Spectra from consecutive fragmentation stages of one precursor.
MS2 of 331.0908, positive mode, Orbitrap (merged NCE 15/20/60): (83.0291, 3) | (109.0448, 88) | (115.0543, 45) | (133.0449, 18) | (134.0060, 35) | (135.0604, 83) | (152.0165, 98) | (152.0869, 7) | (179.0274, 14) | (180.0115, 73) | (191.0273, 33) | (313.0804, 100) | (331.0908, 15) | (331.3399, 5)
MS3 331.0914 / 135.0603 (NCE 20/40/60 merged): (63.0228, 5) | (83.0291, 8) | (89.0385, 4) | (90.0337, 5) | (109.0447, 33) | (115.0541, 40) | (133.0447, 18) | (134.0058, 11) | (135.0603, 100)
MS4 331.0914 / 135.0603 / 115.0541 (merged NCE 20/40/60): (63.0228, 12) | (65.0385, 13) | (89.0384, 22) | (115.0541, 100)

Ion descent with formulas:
C17H16FN2O2S+, minus C8H8N2O2S gives C9H8F+, minus FH gives C9H7+
adduct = [M+H]+
formula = C17H15FN2O2S
smiles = O=C(NCC(CO)c1ccc(F)cc1)c1nsc2ccccc12
